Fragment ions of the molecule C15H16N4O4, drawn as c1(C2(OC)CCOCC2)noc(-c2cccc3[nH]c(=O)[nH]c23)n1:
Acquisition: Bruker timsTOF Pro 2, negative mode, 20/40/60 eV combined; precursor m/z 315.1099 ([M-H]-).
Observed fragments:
104.0376 (2); 129.0334 (17); 132.0331 (20); 157.0283 (34); 200.0339 (100); 253.0737 (8); 283.0844 (3); 315.1107 (62)
